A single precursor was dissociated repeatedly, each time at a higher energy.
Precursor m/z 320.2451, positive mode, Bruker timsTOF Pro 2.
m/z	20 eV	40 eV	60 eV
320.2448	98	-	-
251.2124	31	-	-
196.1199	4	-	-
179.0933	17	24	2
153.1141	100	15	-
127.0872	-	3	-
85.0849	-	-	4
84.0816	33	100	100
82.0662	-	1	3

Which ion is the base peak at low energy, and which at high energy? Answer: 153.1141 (C7H13N4+) and 84.0816 (C5H10N+), respectively.
adduct	[M+H]+
fragments	251.2124 C15H27N2O+, 179.0933 C8H11N4O+, 153.1141 C7H13N4+, 84.0816 C5H10N+
formula	C17H29N5O
smiles	CC(C)C1CCC(NC(=O)N2CCCC(n3cncn3)C2)CC1
